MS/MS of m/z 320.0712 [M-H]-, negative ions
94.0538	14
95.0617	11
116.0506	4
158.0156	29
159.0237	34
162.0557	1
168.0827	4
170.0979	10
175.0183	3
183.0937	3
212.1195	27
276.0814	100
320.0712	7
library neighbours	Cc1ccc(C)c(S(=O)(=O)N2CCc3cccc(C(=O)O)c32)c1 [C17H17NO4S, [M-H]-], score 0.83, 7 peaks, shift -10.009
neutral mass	321.0783
formula	C14H15N3O4S
fragments	276.0814 C13H14N3O2S-, 158.0156 C5H6N2O2S-, 94.0538 C5H6N2-
neutral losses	CO2 (carbon dioxide) to 276.0814
smiles	Cc1c(S(=O)(=O)N2CCc3cccc(C(=O)O)c32)cnn1C
instrument	Bruker timsTOF Pro 2
collision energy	20/40/60 eV combined
ccs	175.8
